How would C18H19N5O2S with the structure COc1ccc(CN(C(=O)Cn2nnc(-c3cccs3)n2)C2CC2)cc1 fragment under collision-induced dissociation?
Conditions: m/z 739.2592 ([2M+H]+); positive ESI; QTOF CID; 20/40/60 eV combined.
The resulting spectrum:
'121.065': 100
'312.145': 10
'70.066': 7
'130.079': 4
'77.038': 3
